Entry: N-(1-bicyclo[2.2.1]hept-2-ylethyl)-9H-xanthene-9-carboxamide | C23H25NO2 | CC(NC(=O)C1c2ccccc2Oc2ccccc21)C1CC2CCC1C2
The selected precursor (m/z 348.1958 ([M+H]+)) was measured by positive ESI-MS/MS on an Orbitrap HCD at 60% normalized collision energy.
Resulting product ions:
m/z | 相対強度 (%)
67.0538 | 17
79.0538 | 4
81.0694 | 47
123.1165 | 2
181.0646 | 100
